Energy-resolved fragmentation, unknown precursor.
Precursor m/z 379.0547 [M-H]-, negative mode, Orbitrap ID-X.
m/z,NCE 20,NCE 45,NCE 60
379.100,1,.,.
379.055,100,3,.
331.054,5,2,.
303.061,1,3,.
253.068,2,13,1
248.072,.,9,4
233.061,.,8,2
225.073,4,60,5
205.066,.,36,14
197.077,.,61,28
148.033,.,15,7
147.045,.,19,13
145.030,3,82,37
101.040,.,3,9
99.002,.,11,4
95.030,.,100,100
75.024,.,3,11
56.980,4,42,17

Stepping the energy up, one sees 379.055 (C20H12FN2O3S-) lose its lead to 95.030 (C6H4F-).
FORMULA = C20H13FN2O3S
SMILES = O=C1C(=O)N(c2nccs2)C(c2ccccc2F)C1=C(O)c1ccccc1
